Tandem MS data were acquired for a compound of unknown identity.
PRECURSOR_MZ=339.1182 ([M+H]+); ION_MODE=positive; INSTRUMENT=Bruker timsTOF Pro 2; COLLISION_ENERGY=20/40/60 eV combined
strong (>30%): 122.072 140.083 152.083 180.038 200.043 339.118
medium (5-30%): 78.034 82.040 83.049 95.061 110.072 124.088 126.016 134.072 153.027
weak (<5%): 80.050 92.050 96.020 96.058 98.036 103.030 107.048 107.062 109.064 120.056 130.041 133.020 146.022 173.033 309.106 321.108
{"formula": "C14H13F3N6O", "smiles": "O1CCC(CNc2nc(C(F)(F)F)ccc2C#N)C1c1ncn[nH]1"}
